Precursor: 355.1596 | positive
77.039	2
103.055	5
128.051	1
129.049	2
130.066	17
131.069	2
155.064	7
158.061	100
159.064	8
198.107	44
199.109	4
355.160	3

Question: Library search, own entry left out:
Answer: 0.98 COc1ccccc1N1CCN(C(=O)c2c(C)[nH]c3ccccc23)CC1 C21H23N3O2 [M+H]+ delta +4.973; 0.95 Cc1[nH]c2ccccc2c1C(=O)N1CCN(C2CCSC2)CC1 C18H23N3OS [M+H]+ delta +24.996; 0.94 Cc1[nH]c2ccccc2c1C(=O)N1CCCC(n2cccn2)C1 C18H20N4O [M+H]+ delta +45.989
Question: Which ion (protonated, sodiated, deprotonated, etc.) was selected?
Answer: [M+H]+
Question: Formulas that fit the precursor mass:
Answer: C13H21F3N4O4 (+2.4 ppm), C19H22N4OS (+2.5 ppm), C11H18N10O4 (+3.0 ppm), C11H26N6O3S2 (+4.4 ppm); 67 CHNOPSFCl formulas within 10 ppm
Question: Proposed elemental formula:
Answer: C19H22N4OS
Question: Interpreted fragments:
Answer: 198.107 C9H16N3S+, 158.061 C10H8NO+, 155.064 C7H11N2S+, 130.066 C9H8N+
Question: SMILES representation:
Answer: Cc1nc(N2CCN(C(=O)c3c(C)[nH]c4ccccc34)CC2)sc1C
Question: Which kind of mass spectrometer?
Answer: Bruker timsTOF Pro 2
Question: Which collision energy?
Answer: 20/40/60 eV combined
Question: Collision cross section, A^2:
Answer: 186.4
